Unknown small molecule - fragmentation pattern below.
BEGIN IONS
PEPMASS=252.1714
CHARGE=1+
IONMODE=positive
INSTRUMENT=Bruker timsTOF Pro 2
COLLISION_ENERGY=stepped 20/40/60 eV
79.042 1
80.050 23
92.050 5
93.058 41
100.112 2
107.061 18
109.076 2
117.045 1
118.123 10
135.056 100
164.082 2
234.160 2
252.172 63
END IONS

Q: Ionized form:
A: [M+H]+
Q: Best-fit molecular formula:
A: C13H21N3O2
Q: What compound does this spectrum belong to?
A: 3-(2-hydroxy-3,3-dimethylbutyl)-1-[(pyridin-4-yl)methyl]urea
Q: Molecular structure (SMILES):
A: c1cnccc1CNC(=O)NCC(O)C(C)(C)C
